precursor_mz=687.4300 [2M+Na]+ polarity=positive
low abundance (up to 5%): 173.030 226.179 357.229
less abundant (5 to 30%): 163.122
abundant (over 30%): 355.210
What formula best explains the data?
C18H28N4O2
Fragment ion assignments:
355.210 C18H28N4NaO2+
Functional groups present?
tertiary amine; urea; pyridine; piperidine; pyrrolidine
Deduced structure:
c1ccnc(OC(C)C)c1CNC(=O)N1CCC2CCN(C)CC21
Which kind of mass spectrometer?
Bruker timsTOF Pro 2
Which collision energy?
40 eV
Collision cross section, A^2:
258.1
